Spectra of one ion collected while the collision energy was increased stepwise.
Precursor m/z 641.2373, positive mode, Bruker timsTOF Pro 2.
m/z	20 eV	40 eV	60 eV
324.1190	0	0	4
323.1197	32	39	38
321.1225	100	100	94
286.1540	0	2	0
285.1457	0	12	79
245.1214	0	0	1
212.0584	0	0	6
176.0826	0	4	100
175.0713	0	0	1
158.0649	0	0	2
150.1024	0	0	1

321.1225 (C14H18ClN6O+) is most intense at low collision energy but is overtaken by 176.0826 (C9H10N3O+) at high collision energy.
Adduct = [2M+H]+
Fragments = 321.1225 C14H18ClN6O+, 285.1457 C14H17N6O+, 176.0826 C9H10N3O+
Formula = C14H17ClN6O
Smiles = O=c1[nH]ncc(N2CCC(c3nncn3C3CC3)CC2)c1Cl
